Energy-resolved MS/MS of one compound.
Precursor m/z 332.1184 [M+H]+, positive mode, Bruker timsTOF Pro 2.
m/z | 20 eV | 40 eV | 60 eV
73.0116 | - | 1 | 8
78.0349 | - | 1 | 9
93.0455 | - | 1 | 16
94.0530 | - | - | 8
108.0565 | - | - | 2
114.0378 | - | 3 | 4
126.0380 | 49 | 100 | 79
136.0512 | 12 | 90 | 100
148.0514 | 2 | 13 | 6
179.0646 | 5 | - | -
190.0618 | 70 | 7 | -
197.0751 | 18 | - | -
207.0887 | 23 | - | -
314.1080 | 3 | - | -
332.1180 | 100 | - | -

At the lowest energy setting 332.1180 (C15H18N5O2S+) is the base peak; at the highest, 136.0512 (C6H6N3O+) is.
1. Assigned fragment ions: 207.0887 C9H11N4O2+; 197.0751 C9H13N2OS+; 190.0618 C9H8N3O2+; 148.0514 C7H6N3O+; 136.0512 C6H6N3O+; 126.0380 C6H8NS+
2. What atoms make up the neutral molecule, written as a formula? C15H17N5O2S
3. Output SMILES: Cc1csc(CCNC(=O)CCn2nc3ccccn3c2=O)n1
